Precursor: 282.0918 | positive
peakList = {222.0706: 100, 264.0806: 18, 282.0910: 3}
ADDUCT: [M+H]+
FORMULA: C12H15N3O3S
FRAGMENTS: 264.0806 C12H14N3O2S+; 222.0706 C10H12N3OS+
GROUPS: carboxylic acid; amide; pyrrolidine
SMILES: O=C(O)CC1CC2(CCC2)CN1C(=O)c1cnsn1
INSTRUMENT: Bruker timsTOF Pro 2
COLLISION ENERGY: 20 eV
CCS: 161.1
